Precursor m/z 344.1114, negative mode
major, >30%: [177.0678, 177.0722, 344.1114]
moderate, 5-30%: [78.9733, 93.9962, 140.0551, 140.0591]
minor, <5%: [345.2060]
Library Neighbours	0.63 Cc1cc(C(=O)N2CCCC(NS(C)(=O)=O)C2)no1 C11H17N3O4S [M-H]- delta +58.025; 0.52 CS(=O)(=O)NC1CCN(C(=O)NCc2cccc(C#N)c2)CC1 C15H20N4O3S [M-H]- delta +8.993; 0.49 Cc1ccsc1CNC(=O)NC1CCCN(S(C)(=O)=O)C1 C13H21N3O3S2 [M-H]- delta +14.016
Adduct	[M-H]-
Neutral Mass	345.1181
Formula	C14H23N3O3S2
Groups	sulfonamide, urea, piperidine, thiophene
Smiles	c1(C)ccc(C(C)NC(=O)NC2CCCN(S(C)(=O)=O)C2)s1
Instrument	Bruker timsTOF Pro 2
Collision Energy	20 eV
Ccs	182.8
